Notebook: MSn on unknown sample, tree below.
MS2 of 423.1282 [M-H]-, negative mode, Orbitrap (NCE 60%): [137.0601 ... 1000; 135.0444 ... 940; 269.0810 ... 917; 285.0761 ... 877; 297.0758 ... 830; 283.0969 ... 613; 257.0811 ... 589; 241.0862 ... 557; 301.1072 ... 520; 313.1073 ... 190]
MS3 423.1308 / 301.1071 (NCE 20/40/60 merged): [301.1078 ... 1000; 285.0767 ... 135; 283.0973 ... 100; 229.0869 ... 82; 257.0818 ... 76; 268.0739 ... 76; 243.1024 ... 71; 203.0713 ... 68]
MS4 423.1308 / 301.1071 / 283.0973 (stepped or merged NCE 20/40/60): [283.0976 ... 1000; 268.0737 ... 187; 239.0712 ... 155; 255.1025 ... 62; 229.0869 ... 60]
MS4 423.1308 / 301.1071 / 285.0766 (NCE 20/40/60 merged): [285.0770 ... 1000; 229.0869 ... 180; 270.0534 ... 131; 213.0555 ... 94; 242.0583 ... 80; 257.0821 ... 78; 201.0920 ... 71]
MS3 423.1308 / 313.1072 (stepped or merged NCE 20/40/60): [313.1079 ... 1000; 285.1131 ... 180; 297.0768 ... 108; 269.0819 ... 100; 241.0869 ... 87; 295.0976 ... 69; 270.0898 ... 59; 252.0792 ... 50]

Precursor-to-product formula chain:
C20H23O10-, minus C3H6O5 gives C17H17O5-, minus H2O gives C17H15O4-
C20H23O10-, minus C3H6O5 gives C17H17O5-, minus CH4 gives C16H13O5-
C20H23O10-, minus C2H6O5 gives C18H17O5-
What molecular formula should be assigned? C20H24O10
Which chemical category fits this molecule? Prenol lipids
Pathway/superclass/class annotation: Terpenoids / Triterpenoids / Quassinoids
What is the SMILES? C1C2C(C)=CC(=O)C(O)C2(C)C2C3(O)OCC24C1OC(=O)C(O)C4(O)C1(CO1)C3O
Common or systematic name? Pasakbumin b
Producer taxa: Eurycoma longifolia
